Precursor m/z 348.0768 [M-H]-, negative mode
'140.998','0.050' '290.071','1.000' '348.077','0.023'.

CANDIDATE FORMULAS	C16H16ClN3O4 (+3.3 ppm), C7H12F5N9S (-4.5 ppm), C13H26Cl2FNS2 (-7.7 ppm), C17H11N5O4 (+8.5 ppm), C15H19ClF2NO2P (+8.8 ppm); 100 CHNOPSFCl formulas within 10 ppm
FORMULA	C16H16ClN3O4
PRECURSOR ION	C16H15ClN3O4-
SMILES	N(C(=O)c1cnn2c1CCCC2)c1ccc(OCC(=O)O)c(Cl)c1
INSTRUMENT	Bruker timsTOF Pro 2
COLLISION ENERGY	20/40/60 eV combined
CCS	186.8
